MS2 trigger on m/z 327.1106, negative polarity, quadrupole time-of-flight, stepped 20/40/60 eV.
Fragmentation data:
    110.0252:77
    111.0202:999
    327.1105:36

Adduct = [M-H]-
Candidate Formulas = C16H16N4O4 (+2.2 ppm), C14H18F2N4OS (+2.9 ppm), C16H16F4N2O (-6.1 ppm), C13H20N4O4S (-8.1 ppm); 57 CHNOPSFCl formulas within 10 ppm
Formula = C16H16N4O4
Fragments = 111.0202 C4H3N2O2-; 110.0252 C5H4NO2-
Groups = amide, methoxy, benzene ring
Smiles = COc1cccc(-c2noc(C(C)NC(=O)c3cc(C)no3)n2)c1
